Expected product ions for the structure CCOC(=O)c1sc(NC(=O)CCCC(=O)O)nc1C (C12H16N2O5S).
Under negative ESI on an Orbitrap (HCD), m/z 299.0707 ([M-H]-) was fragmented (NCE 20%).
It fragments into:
69.0340 : 34 (C4H5O-)
113.0238 : 58 (C5H5O3-)
138.9965 : 73 (C5H3N2OS-)
185.0380 : 999 (C7H9N2O2S-)
299.0698 : 113 (C12H15N2O5S-)
